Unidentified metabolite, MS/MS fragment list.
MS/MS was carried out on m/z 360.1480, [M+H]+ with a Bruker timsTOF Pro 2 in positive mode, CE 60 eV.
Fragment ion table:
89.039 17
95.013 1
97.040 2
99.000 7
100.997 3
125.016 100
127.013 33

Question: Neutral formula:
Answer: C19H22ClN3O2
Question: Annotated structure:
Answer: CCn1nc(C(=O)N(Cc2ccccc2Cl)C2CCCC2)ccc1=O
